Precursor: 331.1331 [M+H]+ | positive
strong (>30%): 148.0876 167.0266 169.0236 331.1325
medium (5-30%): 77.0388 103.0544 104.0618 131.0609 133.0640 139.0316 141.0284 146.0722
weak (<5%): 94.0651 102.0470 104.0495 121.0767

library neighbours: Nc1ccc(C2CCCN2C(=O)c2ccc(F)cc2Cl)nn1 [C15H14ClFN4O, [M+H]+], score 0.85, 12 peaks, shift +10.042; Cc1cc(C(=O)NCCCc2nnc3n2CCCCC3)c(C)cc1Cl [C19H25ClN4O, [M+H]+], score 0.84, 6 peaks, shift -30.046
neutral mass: 330.1247
formula: C17H19ClN4O
fragments: 167.0266 C9H8ClO+; 148.0876 C8H10N3+; 103.0544 C8H7+
diagnostic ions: 77.0388 = phenyl
groups: amide, benzene ring, pyrrolidine, aryl chloride
smiles: Cc1cc(Cl)c(C(=O)N2CCCC2c2ccc(N)nn2)cc1C
instrument: Bruker timsTOF Pro 2
collision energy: stepped 20/40/60 eV
ccs: 178.0
